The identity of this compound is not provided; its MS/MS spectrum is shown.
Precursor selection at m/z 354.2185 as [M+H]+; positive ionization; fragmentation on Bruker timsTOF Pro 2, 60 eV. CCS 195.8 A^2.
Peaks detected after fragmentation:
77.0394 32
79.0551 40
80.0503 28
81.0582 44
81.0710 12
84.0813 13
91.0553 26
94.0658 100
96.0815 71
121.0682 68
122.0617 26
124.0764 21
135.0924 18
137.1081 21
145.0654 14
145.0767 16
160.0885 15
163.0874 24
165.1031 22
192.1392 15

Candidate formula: C21H27N3O2. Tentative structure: c1(C2CCN(C(=O)c3cnc(C)nc3C(C)C)CC2)cccc(OC)c1.
